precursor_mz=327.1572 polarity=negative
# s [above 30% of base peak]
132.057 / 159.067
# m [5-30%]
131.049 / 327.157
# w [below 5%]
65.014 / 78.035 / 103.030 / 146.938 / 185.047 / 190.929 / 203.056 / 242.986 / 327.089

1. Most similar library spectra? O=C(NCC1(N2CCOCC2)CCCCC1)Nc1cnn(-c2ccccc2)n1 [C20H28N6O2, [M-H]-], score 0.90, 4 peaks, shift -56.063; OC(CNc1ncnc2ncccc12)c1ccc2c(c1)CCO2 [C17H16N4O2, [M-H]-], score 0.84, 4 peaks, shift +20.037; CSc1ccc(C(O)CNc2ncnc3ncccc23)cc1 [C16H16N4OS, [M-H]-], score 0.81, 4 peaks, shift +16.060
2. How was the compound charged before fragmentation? [M-H]-
3. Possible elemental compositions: C16H20N6O2 (-0.9 ppm), C21H22F2O (+1.8 ppm), C13H29FN2O2S2 (-3.0 ppm); 20 CHNOPSFCl formulas within 5 ppm
4. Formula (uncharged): C16H20N6O2
5. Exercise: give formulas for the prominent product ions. 185.047 C9H5N4O-; 159.067 C8H7N4-; 65.014 C3HN2-
6. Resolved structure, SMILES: CN1CC(CCNC(=O)Nc2cnn(-c3ccncc3)c2)CC1=O
7. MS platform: Orbitrap ID-X, MSn scans merged into one pseudo-MS2
8. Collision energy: stepped or merged NCE 20/30/40/60
